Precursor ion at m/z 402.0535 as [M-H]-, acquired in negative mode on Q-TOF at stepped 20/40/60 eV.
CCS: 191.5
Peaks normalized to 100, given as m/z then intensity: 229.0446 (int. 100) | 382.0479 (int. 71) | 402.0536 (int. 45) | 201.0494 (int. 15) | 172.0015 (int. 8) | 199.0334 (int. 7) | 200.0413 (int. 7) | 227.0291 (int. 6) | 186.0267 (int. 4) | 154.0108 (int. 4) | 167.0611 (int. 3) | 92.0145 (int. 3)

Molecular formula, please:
C19H12F3N3O2S
Canonical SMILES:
Cc1nc(-c2ccco2)nc2sc(C(=O)Nc3ccc(F)c(F)c3F)c(C)c12
